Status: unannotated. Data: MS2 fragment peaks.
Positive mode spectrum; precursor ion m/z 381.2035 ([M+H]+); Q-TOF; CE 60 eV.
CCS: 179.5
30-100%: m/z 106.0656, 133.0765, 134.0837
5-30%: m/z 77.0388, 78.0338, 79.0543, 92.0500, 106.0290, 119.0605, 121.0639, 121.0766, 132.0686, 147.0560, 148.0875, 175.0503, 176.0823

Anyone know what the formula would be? C20H24N6O2
Please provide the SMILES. Cc1cc(C(=O)NCc2ccc(N3CCN(C)CC3)nc2)c2c(C)noc2n1
